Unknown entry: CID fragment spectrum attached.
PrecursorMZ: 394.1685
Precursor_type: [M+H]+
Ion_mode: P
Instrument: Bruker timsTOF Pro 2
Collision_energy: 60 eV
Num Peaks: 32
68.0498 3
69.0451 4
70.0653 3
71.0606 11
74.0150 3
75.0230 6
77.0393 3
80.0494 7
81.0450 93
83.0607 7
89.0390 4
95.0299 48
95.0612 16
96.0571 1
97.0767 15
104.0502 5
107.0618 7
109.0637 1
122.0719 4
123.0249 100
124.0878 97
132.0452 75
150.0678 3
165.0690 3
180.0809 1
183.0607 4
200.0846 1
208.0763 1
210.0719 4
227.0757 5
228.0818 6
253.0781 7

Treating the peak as [M+H]+ leaves a neutral of 394.1685 - 1.0073 = 393.1612 Da.
Of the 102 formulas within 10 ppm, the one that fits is C21H20FN5O2 (+2.8 ppm, RDBE 14).
Annotated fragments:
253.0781 C15H10FN2O+, loss of C6H11N3O
228.0818 C14H11FNO+, loss of C7H10N4O
123.0249 C7H4FO+, loss of C14H17N5O
97.0767 C5H9N2+, loss of C16H12FN3O2
95.0299 C6H4F+, loss of C15H17N5O2
83.0607 C4H7N2+, loss of C17H14FN3O2
81.0450 C4H5N2+, loss of C17H16FN3O2
80.0494 C5H6N+, loss of C16H15FN4O2
71.0606 C3H7N2+, loss of C18H14FN3O2
Cleaved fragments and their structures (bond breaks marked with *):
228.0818 *Cc1cccc(NC(=O)c2ccc(F)cc2)c1
123.0249 *C(=O)c1ccc(F)cc1
95.0299 *c1ccc(F)cc1
Pretty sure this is O=C(Nc1cccc(CNC(=O)N2CCn3cncc3C2)c1)c1ccc(F)cc1 - formula checks out as C21H20FN5O2.
